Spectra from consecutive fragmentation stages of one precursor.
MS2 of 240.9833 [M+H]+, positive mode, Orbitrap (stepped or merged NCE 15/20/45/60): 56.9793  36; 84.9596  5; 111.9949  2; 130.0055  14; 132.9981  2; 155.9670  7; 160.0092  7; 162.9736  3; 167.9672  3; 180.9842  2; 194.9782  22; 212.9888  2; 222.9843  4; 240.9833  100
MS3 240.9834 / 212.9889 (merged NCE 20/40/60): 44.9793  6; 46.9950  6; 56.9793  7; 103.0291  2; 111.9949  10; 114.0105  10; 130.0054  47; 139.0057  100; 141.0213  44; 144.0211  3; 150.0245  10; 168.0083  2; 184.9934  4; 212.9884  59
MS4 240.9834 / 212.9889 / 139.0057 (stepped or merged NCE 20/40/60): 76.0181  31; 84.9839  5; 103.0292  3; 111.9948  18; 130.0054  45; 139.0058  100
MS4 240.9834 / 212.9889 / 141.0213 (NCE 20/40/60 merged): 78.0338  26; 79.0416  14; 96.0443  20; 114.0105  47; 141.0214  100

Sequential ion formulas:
C9H6ClN2O2S+, minus CO gives C8H6ClN2OS+
FORMULA	C9H5ClN2O2S
SMILES	n1cccc(Cl)c1-c1nc(C(=O)O)cs1
